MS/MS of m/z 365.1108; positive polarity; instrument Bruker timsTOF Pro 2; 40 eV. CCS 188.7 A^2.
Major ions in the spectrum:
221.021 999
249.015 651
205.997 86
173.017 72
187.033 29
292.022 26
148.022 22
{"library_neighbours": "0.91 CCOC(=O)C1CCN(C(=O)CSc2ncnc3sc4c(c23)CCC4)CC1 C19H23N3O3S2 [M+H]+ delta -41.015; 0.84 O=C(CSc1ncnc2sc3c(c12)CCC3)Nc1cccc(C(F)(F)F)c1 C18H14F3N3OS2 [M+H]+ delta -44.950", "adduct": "[M+H]+", "neutral_mass": "364.1028", "candidate_formulas": "C16H20N4O2S2 (+2.1 ppm), C21H14F2N2O2 (+3.3 ppm), C13H16N8O3S (-8.5 ppm); 131 CHNOPSFCl formulas within 10 ppm", "formula": "C16H20N4O2S2", "fragments": "249.015 C11H9N2OS2+, 221.021 C10H9N2S2+, 205.997 C9H6N2S2+, 173.017 C9H5N2S+", "smiles": "C(Sc1ncnc2sc3c(c12)CCC3)C(=O)NC(=O)NC(C)(C)C"}
